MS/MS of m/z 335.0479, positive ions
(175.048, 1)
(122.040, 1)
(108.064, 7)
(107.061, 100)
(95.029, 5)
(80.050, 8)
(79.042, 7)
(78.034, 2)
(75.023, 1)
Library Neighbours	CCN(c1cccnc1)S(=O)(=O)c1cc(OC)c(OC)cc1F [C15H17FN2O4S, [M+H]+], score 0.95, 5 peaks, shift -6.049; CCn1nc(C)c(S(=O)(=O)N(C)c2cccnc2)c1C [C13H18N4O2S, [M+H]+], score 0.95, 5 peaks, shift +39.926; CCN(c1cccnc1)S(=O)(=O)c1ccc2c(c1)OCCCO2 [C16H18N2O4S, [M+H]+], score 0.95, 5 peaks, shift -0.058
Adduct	[M+H]+
Neutral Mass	334.0399
Formula	C13H10F4N2O2S
Groups	sulfonamide, benzene ring, pyridine, trifluoromethyl, aryl fluoride
Smiles	c1cnccc1N(CC(F)(F)F)S(=O)(=O)c1ccccc1F
Instrument	Bruker timsTOF Pro 2
Collision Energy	60 eV
Ccs	162.8
